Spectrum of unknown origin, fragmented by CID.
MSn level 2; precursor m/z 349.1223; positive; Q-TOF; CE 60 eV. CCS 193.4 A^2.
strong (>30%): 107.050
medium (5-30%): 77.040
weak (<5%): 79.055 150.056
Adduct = [M+H]+
Formula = C17H20N2O4S
Smiles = CCS(=O)(=O)c1ccc(CNC(=O)c2coc(CC3CC3)n2)cc1
